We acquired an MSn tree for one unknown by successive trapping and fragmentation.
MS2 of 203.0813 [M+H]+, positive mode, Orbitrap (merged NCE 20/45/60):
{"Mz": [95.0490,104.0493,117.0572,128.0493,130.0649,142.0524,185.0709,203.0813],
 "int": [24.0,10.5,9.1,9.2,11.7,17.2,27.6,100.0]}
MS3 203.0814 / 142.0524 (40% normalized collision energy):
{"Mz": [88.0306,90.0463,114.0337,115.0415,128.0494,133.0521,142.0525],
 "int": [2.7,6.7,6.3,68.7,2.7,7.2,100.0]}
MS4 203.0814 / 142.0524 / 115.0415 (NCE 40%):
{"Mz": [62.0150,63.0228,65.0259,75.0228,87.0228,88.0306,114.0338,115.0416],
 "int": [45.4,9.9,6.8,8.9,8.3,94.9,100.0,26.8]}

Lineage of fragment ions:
C11H11N2O2+, minus C2H5O2 gives C9H6N2+, minus CHN gives C8H5N+
1. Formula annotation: C11H10N2O2
2. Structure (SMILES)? Cc1cn(-c2ccccc2)nc1C(=O)O
